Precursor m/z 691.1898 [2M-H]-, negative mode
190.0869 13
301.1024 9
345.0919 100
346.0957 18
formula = C17H18N2O4S
precursor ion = C34H35N4O8S2-
fragments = 190.0869 C11H12NO2-
smiles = Cc1nc(COc2cccc(C(=O)N3CCC(C(=O)O)C3)c2)cs1
instrument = Bruker timsTOF Pro 2
collision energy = 40 eV
ccs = 249.5
